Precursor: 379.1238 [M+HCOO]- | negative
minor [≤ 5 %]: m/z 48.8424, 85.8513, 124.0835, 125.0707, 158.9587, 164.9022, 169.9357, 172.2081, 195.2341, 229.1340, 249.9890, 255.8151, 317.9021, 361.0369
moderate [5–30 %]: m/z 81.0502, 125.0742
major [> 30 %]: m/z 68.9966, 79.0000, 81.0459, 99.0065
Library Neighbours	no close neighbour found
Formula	C13H17F3N4O3
Smiles	Cn1cc(C(=O)NC2CCN(C(=O)OCC(F)(F)F)CC2)cn1
Name	2,2,2-trifluoroethyl 4-(1-methyl-1H-pyrazole-4-amido)piperidine-1-carboxylate
Instrument	Bruker timsTOF Pro 2
Collision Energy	60 eV
Ccs	187.2
